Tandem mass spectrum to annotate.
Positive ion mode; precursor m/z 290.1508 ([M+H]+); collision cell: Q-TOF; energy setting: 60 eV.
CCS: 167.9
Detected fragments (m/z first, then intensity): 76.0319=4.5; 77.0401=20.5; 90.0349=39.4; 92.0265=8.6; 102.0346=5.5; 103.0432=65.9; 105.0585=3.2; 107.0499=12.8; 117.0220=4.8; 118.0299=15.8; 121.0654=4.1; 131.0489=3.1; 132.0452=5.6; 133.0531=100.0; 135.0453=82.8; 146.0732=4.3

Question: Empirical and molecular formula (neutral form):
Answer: C15H19N3O3
Question: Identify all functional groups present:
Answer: amide, methoxy, benzene ring
Question: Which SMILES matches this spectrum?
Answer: CCC(CC)C(=O)Nc1nonc1-c1ccc(OC)cc1
